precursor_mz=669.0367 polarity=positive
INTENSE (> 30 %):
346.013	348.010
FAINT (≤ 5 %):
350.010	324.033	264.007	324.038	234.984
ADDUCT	[2M+Na]+
FORMULA	C11H14ClNO6S
GROUPS	carboxylic acid, methoxy, sulfonamide, benzene ring, aryl chloride
SMILES	O=C(O)CCNS(=O)(=O)c1cc(OC)c(OC)cc1Cl
NAME	3-(2-chloro-4,5-dimethoxybenzenesulfonamido)propanoic acid
INSTRUMENT	Bruker timsTOF Pro 2
COLLISION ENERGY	stepped 20/40/60 eV
CCS	249.3
